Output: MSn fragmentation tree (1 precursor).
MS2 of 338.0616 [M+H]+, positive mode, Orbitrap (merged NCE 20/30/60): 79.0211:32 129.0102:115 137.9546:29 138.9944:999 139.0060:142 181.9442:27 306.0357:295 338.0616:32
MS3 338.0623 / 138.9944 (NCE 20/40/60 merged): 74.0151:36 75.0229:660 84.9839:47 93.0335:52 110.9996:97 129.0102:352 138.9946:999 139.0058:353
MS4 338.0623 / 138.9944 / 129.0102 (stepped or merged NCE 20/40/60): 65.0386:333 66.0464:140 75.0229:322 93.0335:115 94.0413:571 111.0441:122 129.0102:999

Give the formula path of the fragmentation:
C16H17ClNO3S+, minus C9H13NO2S gives C7H4ClO+
Identify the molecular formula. C16H16ClNO3S. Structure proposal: CCc1c(C)sc(NC(=O)c2ccc(Cl)cc2)c1C(=O)OC.
